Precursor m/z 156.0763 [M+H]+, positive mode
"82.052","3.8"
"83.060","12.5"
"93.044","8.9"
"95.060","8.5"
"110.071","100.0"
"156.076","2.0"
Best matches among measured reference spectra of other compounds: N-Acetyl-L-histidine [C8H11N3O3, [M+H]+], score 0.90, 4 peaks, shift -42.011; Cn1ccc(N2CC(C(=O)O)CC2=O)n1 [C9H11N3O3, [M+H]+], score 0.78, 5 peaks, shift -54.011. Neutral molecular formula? C6H9N3O2. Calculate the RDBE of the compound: 4. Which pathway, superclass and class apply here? Amino acids and Peptides / Small peptides / Aminoacids. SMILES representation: NC(Cc1cnc[nH]1)C(=O)O. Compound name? L-histidine. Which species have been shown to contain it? Caenorhabditis elegans, Phaseolus vulgaris and 14 more. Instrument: Orbitrap ID-X. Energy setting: 30% (normalized).
